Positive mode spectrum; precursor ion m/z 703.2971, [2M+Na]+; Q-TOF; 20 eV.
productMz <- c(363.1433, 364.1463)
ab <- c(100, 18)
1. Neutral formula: C18H20N4O3
2. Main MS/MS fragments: 363.1433 C18H20N4NaO3+
